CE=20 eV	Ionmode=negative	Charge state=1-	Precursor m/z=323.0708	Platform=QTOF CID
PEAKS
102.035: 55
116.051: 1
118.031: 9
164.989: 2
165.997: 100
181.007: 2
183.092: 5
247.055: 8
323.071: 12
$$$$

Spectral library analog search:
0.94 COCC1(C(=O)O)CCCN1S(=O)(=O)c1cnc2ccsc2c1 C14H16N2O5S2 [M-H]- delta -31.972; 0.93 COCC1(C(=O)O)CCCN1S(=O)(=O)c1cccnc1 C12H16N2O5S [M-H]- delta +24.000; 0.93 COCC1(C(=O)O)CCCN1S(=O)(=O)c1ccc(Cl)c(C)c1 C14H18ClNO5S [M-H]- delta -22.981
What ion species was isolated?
[M-H]-
What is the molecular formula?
C14H16N2O5S
Unsaturation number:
8
functional_groups:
carboxylic acid, methoxy, nitrile, sulfonamide, benzene ring, pyrrolidine
Please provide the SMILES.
COCC1(C(=O)O)CCCN1S(=O)(=O)c1ccccc1C#N
